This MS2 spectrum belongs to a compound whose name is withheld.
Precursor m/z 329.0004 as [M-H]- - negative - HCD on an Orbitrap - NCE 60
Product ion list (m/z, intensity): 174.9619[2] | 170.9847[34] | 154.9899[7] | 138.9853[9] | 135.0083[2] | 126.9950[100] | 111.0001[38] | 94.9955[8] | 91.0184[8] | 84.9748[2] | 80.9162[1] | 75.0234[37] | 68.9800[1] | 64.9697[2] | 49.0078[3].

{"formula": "C12H11ClN2O5S", "smiles": "CCc1oncc1NS(=O)(=O)c1ccc(C(=O)O)c(Cl)c1", "name": "2-chloro-4-[(5-ethyl-1,2-oxazol-4-yl)sulfamoyl]benzoic acid"}
